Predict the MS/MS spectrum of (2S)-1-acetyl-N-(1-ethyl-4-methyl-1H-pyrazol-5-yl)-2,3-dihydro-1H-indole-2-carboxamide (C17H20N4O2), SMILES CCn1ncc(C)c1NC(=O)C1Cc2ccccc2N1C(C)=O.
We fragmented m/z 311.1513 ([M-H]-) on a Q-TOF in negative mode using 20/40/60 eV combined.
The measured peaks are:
96.057/33 "C4H6N3-";116.050/6 "C8H6N-";124.088/8 "C6H10N3-";269.142/100 "C15H17N4O-";311.151/11 "C17H19N4O2-"
CCS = 173.7
